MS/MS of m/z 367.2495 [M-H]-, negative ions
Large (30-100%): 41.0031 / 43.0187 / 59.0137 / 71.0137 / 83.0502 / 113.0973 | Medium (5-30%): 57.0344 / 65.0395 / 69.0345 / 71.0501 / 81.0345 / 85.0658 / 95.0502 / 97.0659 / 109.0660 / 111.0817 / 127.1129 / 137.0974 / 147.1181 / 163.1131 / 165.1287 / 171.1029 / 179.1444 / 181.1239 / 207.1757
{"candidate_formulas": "C22H40S2 (-1.0 ppm), C17H32F4N4 (+1.3 ppm), C21H36O5 (+1.4 ppm), C16H37ClN4O3 (+3.7 ppm); 12 CHNOPSFCl formulas within 5 ppm", "formula": "C21H36O5", "class": "Lipids and lipid-like molecules > Fatty Acyls > Eicosanoids", "name": "Carboprost", "smiles": "CCCCCC(C)(O)C=CC1C(O)CC(O)C1CC=CCCCC(=O)O", "instrument": "Orbitrap ID-X", "collision_energy": "NCE 60%"}
